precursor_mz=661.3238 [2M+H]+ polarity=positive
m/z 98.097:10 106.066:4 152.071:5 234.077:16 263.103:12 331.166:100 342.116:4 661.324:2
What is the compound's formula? C18H22N2O4
Write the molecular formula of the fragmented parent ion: C36H45N4O8+
Major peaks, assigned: 331.166 C18H23N2O4+; 263.103 C13H15N2O4+; 234.077 C12H12NO4+; 152.071 C8H10NO2+; 106.066 C7H8N+; 98.097 C6H12N+
Deduced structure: O=C(O)CN(C(=O)C1CC(=O)N(C2CCCC2)C1)c1ccccc1
Which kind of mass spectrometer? Bruker timsTOF Pro 2
Energy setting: 20/40/60 eV combined
Collision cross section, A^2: 248.3
